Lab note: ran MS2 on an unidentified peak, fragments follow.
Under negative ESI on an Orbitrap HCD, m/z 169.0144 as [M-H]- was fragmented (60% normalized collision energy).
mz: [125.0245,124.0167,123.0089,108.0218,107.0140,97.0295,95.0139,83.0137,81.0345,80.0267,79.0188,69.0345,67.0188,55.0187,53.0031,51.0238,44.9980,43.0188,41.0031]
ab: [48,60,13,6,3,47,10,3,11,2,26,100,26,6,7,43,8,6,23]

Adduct [M-H]- -> M = 169.0144 + 1.0073 = 170.0217 Da
Got 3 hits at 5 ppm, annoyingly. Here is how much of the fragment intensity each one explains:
C7H6O5 +0.9 ppm, 100%
C5H8F2O2S +2.2 ppm, 90%
C8H10S2 -4.2 ppm, 10%
For C7H6O5, m/z 108.0218 corresponds to C6H4O2-; C5H8F2O2S offers no such fragment.
Selected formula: C7H6O5 (error +0.9 ppm, RDBE 5).
Product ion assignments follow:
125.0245 C6H5O3-, loss of carbon dioxide (CO2)
124.0167 C6H4O3-, loss of CHO2
123.0089 C6H3O3-, loss of formic acid (or H2O + CO) (CH2O2)
97.0295 C5H5O2-, loss of C2O3
79.0188 C5H3O-, loss of C2H2O4
Identified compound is Gallic acid; C7H6O5; O=C(O)c1cc(O)c(O)c(O)c1
Compound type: Benzene and substituted derivatives / Benzoic acids and derivatives
Which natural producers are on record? Vitis vinifera, Camellia sinensis, Terminalia chebula, Rhodiola rosea and 306 more
